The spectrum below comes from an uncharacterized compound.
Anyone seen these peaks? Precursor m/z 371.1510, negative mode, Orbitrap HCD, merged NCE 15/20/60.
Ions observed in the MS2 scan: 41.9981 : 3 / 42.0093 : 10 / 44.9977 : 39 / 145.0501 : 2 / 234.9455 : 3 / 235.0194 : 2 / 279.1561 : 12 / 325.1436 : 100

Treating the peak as [M+HCOO]- leaves a neutral of 371.1510 - 44.9982 = 326.1528 Da.
Mass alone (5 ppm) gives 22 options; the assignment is C13H22N6O2S, error +0.9 ppm, RDBE 6.
Interpreting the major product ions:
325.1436 C13H21N6O2S-, loss of formic acid from the adduct (CH2O2)
279.1561 C12H19N6O2-, loss of C2H4O2S
42.0093 N3-, loss of C14H23N3O4S
41.9981 CNO-, loss of C13H23N5O3S; cyanate
Bond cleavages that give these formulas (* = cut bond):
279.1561 *C(CCCCC(=O)NCCCN=[N+]=[N-])C1NC(=O)NC1*
Identity: N-(3-Azidopropyl)biotinamide, C13H22N6O2S, structure [N-]=[N+]=NCCCNC(=O)CCCCC1SCC2NC(=O)NC21.
No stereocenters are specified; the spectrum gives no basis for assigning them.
